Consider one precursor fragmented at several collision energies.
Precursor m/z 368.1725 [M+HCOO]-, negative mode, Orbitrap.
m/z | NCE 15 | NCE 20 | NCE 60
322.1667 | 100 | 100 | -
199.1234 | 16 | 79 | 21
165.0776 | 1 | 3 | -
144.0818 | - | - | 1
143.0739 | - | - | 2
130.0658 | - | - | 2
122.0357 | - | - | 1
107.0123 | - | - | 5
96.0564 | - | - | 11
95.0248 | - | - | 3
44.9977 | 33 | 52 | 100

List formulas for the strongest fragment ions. 322.1667 C18H20N5O-, 199.1234 C13H15N2-, 96.0564 C4H6N3-. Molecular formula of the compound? C18H21N5O. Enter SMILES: CC1=Nc2ccccc2C12CCN(C(=O)Nc1cnn(C)c1)CC2.
